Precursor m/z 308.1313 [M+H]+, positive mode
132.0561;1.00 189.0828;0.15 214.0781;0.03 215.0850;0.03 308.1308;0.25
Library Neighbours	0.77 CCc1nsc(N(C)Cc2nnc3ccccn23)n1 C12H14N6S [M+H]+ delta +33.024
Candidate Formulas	C17H14FN5 (+2.3 ppm), C13H22FNO4S (-4.3 ppm), C7H20F2N5O4P (+6.3 ppm); 31 CHNOPSFCl formulas within 10 ppm
Formula	C17H14FN5
Fragments	189.0828 C11H10FN2+, 132.0561 C7H6N3+
Smiles	CN(Cc1nnc2ccccn12)c1ccc2ccc(F)cc2n1
Name	7-fluoro-N-methyl-N-({[1,2,4]triazolo[4,3-a]pyridin-3-yl}methyl)quinolin-2-amine
Instrument	Bruker timsTOF Pro 2
Collision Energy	20 eV
Ccs	167.9
